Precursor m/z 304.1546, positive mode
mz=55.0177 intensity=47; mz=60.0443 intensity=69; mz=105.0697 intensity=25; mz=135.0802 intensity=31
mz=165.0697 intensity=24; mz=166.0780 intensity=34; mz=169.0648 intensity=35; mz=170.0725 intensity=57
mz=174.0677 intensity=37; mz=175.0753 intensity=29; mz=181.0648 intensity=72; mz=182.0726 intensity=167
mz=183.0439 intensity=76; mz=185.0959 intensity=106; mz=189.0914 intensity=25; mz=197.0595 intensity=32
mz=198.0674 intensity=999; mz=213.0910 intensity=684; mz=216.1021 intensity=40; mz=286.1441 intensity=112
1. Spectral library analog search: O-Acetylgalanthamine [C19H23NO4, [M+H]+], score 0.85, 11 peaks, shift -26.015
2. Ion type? [M+H]+
3. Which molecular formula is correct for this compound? C17H21NO4
4. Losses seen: H2O (water) to 286.1441
5. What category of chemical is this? Alkaloids and derivatives / Amaryllidaceae alkaloids
6. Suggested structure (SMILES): COc1ccc2c3c1OC1CC(O)C=CC31CC[N+](C)([O-])C2
7. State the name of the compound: Galanthamine N-Oxide
8. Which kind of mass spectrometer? Orbitrap ID-X
9. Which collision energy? NCE 60
